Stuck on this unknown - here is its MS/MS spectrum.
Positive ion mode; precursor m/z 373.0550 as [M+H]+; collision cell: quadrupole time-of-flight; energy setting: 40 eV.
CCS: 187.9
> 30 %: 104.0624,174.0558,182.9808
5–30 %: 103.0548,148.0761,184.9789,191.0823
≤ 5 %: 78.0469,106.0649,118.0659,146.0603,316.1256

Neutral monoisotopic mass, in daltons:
372.0473
Key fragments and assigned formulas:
182.9808 C8H8Br+; 174.0558 C10H8NO2+; 104.0624 C8H8+
Fragment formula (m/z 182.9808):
C8H8Br+
Best-fit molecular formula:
C18H17BrN2O2
RDBE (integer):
11
Canonical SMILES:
CC(NC(=O)c1ccc2c(c1)CCC(=O)N2)c1ccc(Br)cc1
